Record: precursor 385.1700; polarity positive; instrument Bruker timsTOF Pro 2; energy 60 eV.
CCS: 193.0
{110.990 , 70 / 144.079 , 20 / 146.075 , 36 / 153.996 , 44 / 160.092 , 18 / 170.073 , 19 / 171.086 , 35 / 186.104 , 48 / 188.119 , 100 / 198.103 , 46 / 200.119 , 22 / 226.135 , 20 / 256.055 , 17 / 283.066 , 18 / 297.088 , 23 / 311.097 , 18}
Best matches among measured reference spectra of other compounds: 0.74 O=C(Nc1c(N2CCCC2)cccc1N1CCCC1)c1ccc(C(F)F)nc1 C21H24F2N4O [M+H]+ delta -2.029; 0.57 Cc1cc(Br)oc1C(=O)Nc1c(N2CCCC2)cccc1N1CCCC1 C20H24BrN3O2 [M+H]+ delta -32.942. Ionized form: [M+H]+. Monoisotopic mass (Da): 384.1620. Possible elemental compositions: C20H24N4O2S (+1.9 ppm), C10H22F2N10O2S (+2.9 ppm), C15H27F6O2P (-6.7 ppm), C17H25ClF4N2O (+9.3 ppm), C15H22ClFN8O (+9.9 ppm); 99 CHNOPSFCl formulas within 10 ppm. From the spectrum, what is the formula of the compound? C20H24N4O2S. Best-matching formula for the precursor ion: C20H25N4O2S+. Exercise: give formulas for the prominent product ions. 283.066 C14H11N4OS+; 226.135 C14H16N3+; 200.119 C12H14N3+; 198.103 C12H12N3+; 188.119 C11H14N3+; 186.104 C11H12N3+; 153.996 C6H4NO2S+; 110.990 C5H3OS+. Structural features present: amide; aniline nitrogen; benzene ring; pyrrolidine; thiophene. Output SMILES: N(C(=O)c1ccc(C(N)=O)s1)c1c(N2CCCC2)cccc1N1CCCC1.
